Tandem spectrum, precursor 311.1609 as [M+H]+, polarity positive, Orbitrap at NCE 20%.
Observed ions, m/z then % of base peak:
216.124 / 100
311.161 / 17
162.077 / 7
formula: C16H18N6O
precursor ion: C16H19N6O+
fragments: 216.124 C11H14N5+; 162.077 C7H8N5+
smiles: c1cc(OCC2CCCN(c3ccc4nncn4n3)C2)ccn1
